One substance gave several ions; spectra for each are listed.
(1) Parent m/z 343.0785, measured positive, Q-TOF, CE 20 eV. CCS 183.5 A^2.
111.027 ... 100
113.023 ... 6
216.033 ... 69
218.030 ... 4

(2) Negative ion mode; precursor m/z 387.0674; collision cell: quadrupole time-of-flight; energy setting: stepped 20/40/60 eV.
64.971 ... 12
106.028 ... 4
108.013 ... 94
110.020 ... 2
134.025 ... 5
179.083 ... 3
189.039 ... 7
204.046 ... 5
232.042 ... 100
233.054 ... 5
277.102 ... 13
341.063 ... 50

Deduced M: 342.0712 from 343.0785 as [M+H]+; 342.0692 from 387.0674 as [M+HCOO]-.
Formula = C14H18N2O4S2
Fragments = from the [M+HCOO]- precursor, 341.063 C14H17N2O4S2-; 232.042 C12H10NO2S-; 134.025 C7H4NO2-; 108.013 C2H6NO2S-; 64.971 HO2S-
Smiles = Cc1ccc(CNC(=O)c2cc(S(=O)(=O)N(C)C)oc2C)s1
